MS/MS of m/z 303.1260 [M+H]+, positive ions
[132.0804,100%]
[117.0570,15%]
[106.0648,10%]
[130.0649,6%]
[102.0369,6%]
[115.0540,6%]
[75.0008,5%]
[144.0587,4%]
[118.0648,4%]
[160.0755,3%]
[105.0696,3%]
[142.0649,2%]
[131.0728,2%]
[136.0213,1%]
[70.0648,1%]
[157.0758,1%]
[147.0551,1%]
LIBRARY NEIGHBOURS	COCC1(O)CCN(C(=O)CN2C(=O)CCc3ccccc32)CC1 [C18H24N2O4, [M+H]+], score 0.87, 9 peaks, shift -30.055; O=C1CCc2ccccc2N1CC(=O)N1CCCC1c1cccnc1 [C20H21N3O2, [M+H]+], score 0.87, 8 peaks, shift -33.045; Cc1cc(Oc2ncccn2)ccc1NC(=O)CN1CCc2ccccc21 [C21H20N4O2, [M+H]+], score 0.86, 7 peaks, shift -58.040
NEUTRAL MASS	302.1201
FORMULA	C15H18N4OS
GROUPS	lactam; benzene ring
SMILES	CCCc1nsc(NC2CCc3ccccc3NC2=O)n1
INSTRUMENT	Orbitrap ID-X
COLLISION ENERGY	60% (normalized)
